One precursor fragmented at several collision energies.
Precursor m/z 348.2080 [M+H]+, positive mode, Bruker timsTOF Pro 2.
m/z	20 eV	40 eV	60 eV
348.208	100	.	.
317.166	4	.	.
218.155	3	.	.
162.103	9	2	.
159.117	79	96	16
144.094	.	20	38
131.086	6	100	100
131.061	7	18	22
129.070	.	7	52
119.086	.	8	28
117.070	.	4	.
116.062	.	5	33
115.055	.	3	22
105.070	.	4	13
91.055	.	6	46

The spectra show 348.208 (C22H26N3O+) as the strongest signal at low energy, with 131.086 (C10H11+) taking its place at high energy.
Formula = C22H25N3O
Smiles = Cc1cc(C)cc(C2(C(=O)N(C)Cc3nc4ccccc4[nH]3)CCC2)c1
